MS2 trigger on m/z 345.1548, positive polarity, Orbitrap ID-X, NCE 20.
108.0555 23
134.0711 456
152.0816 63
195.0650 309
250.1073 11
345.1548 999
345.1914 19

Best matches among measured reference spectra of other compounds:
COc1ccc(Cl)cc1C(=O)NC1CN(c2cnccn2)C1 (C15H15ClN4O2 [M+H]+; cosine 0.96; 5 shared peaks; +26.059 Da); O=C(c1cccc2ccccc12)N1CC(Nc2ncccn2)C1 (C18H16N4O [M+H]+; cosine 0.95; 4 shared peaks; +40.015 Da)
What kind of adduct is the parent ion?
[M+H]+
Neutral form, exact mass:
344.1485
Formulas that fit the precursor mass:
C14H26F2O5S (+1.8 ppm), C15H22F2N4OS (-2.1 ppm), C17H23ClF2N2O (+2.4 ppm), C17H20N4O4 (-2.7 ppm); 29 CHNOPSFCl formulas within 5 ppm
Suggest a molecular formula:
C17H20N4O4
Can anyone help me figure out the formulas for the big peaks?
195.0650 C10H11O4+, 134.0711 C7H8N3+
Assigned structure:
O=C(NC1CN(c2cnccn2)C1)c1cc(OC)c(OC)c(OC)c1
Library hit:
3,4,5-trimethoxy-N-[1-(pyrazin-2-yl)azetidin-3-yl]benzamide
